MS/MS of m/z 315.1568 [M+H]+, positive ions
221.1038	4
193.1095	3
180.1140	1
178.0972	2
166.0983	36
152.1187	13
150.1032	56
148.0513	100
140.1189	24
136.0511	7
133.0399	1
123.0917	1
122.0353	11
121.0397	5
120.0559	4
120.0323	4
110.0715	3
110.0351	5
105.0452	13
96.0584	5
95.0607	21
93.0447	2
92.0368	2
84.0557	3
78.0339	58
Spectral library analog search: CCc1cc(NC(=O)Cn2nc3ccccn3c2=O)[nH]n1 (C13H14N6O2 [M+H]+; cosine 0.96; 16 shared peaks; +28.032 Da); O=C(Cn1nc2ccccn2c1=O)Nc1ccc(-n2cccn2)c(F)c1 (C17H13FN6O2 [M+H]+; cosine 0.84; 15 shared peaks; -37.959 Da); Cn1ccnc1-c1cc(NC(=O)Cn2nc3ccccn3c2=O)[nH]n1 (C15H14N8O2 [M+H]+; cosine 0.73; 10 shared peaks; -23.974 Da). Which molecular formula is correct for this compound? C15H18N6O2. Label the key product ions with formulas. 166.0983 C8H12N3O+; 150.1032 C8H12N3+; 148.0513 C7H6N3O+; 140.1189 C7H14N3+; 78.0339 C5H4N+. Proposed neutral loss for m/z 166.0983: C7H7N3O. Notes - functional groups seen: amide, pyridine, pyrazole. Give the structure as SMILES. CCCCc1cc(NC(=O)Cn2nc3ccccn3c2=O)[nH]n1. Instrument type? Bruker timsTOF Pro 2. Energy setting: 40 eV. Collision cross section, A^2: 179.7.
